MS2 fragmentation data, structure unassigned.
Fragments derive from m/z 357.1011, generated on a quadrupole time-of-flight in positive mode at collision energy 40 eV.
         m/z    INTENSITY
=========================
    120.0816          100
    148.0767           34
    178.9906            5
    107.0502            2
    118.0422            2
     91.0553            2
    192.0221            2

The [M+H]+ assignment implies a neutral mass of 357.1011 - 1.0073 = 356.0938 Da.
formula_candidates=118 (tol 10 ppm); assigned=C19H17ClN2O3; error=+3.0 ppm; rdbe=12
Product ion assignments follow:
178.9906 C9H4ClO2+, loss of C10H14N2O
148.0767 C9H10NO+, loss of C10H8ClNO2
120.0816 C8H10N+, loss of C11H8ClNO3
Fragment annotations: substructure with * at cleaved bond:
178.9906 *C(=O)c1cc2cc(Cl)ccc2o1
148.0767 *Cc1ccc(C(=O)NC)cc1
120.0816 *c1ccc(CN(*)C)cc1
Everything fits CNC(=O)c1ccc(CN(C)C(=O)c2cc3cc(Cl)ccc3o2)cc1, a C19H17ClN2O3 molecule.
